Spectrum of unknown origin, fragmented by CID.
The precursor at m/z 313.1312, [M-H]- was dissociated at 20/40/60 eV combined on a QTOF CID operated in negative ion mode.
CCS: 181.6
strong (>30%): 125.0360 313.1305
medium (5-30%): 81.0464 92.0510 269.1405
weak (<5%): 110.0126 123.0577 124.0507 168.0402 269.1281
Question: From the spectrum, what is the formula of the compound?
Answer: C16H18N4O3
Question: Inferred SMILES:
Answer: Cn1nc(C(=O)O)cc1C(=O)NC1CC(Nc2ccccc2)C1
